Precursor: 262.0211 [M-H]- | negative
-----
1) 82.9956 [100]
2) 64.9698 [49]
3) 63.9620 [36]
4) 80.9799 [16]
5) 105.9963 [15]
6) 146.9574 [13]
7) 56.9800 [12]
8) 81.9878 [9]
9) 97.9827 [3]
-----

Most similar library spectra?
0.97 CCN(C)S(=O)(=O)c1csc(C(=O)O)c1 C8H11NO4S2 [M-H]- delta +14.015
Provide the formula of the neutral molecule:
C9H13NO4S2
What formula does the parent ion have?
C9H12NO4S2-
Can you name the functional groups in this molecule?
carboxylic acid, sulfonamide, thiophene
Annotation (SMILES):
CCN(CC)S(=O)(=O)c1csc(C(=O)O)c1
Instrument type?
Orbitrap ID-X
Collision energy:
60% (normalized)
